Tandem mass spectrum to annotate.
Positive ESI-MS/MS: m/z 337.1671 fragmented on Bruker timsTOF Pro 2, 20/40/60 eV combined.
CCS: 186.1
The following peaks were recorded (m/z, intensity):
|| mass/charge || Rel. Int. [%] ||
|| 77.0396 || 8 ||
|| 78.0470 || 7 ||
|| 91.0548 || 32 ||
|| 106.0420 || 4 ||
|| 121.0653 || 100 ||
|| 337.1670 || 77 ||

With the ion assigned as [M+H]+, the free molecule has mass 337.1671 - 1.0073 = 336.1598.
Elemental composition C19H20N4O2 (+3.6 ppm, RDBE 12), picked from 41 formulas within 10 ppm.
Fragment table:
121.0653 C8H9O+, loss of C11H12N4O
91.0548 C7H7+, loss of C12H14N4O2; benzyl/tropylium
78.0470 C6H6+, loss of C13H15N4O2
77.0396 C6H5+, loss of C13H16N4O2; phenyl
Each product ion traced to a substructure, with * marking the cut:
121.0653 *Cc1cccc(OC)c1
91.0548 *Cc1cccc(*)c1
78.0470 *c1cccc(*)c1
77.0396 *c1cccc(*)c1
Pretty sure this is c1cc(CNc2ccc(-c3nc(C)c(C)c(=O)[nH]3)cn2)cc(OC)c1 - formula checks out as C19H20N4O2.
